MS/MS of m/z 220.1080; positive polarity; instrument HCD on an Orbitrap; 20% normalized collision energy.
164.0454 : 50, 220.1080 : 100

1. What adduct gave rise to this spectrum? [M+H]+
2. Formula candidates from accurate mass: C11H13N3O2 (-0.2 ppm), C6H14ClN7 (+3.7 ppm)
3. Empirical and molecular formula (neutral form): C11H13N3O2
4. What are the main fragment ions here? 164.0454 C7H6N3O2+
5. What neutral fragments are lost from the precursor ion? C4H8 (butene) to 164.0454
6. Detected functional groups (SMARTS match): carboxylic acid, pyridine, pyrazole
7. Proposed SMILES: CC(C)Cn1ncc2cc(C(=O)O)cnc21
